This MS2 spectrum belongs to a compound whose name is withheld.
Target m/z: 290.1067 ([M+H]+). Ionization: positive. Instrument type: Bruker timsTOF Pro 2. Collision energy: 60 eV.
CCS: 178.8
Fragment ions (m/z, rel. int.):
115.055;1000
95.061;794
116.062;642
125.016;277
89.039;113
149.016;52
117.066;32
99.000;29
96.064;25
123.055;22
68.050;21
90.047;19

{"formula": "C15H16ClN3O", "smiles": "c1(Cl)cccc(C2CC2NC(=O)Cc2cnn(C)c2)c1"}
